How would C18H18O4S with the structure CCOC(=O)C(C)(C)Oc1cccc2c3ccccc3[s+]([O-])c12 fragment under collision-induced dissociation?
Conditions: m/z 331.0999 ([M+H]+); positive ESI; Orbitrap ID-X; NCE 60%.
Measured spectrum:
(59.0490, 15), (171.0262, 100), (172.0338, 2), (199.0210, 39), (200.0289, 28)
